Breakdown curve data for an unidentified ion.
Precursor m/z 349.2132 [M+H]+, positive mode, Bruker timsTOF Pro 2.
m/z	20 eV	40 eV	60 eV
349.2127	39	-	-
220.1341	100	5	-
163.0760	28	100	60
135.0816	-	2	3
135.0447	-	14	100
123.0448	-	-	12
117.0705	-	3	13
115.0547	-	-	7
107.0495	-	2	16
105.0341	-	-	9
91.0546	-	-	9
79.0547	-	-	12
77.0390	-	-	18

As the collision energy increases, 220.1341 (C13H18NO2+) gives way to 135.0447 (C8H7O2+) as the dominant ion.
FORMULA	C19H28N2O4
SMILES	CC(C)(NCc1cccc2c1OCCCO2)C(=O)N1CCC(O)CC1
